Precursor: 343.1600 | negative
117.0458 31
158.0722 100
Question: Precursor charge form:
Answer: [M-H]-
Question: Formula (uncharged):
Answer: C18H24N4OS
Question: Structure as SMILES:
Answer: CC(SCc1nc(N)c2ccccc2n1)C(=O)N1CCCCCC1
Question: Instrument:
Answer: Bruker timsTOF Pro 2
Question: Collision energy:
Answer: 40 eV
Question: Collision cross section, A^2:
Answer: 193.6
